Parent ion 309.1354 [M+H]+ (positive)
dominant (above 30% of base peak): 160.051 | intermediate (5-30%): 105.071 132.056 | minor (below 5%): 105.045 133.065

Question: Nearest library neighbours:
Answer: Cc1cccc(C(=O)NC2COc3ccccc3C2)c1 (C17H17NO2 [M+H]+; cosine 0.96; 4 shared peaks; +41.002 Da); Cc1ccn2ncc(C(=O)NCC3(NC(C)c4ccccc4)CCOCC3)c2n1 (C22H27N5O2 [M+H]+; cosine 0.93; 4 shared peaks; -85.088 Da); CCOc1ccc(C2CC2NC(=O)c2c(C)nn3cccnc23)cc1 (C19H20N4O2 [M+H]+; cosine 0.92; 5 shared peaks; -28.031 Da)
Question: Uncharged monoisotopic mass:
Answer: 308.1273
Question: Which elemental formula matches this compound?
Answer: C17H16N4O2
Question: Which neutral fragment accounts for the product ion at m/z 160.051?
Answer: C9H11NO
Question: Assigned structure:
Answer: Cc1ccn2ncc(C(=O)NCc3ccc4c(c3)COC4)c2n1
Question: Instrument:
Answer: Bruker timsTOF Pro 2
Question: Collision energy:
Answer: 40 eV
Question: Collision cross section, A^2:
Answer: 178.2
